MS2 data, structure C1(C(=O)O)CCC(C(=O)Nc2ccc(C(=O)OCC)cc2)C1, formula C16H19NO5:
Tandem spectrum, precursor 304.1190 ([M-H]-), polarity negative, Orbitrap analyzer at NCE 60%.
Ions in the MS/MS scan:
MAJOR | 135.0319; 164.0709
MODERATE | 91.0422; 92.0500; 136.0398; 187.0995; 188.1073; 232.0973; 260.1282
MINOR | 122.0243
